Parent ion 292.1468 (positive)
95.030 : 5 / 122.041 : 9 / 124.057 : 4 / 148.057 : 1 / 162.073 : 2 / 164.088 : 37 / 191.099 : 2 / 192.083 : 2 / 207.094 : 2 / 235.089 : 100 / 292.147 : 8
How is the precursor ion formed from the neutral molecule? [M+H]+. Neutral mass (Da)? 291.1383. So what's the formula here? C15H18FN3O2. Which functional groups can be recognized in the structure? lactam; urea; benzene ring; aryl fluoride. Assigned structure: O=C(NC1CCCN(c2cccc(F)c2)C1=O)N1CCC1. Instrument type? Bruker timsTOF Pro 2. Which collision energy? 20/40/60 eV combined.
